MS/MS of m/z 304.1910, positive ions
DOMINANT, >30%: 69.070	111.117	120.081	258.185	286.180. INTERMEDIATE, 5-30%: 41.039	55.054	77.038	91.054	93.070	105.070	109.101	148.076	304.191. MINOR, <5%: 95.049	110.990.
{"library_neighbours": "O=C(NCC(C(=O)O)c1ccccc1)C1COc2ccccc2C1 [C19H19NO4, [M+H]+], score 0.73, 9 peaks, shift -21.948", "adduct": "[M+H]+", "formula": "C18H25NO3", "fragments": "286.180 C18H24NO2+, 258.185 C17H24NO+, 120.081 C8H10N+", "smiles": "Cc1ccc(NC(=O)C2CCC(C)(C(=O)O)C2(C)C)cc1C", "instrument": "Orbitrap ID-X, MSn scans merged into one pseudo-MS2", "collision_energy": "stepped or merged NCE 20/30/40/60"}
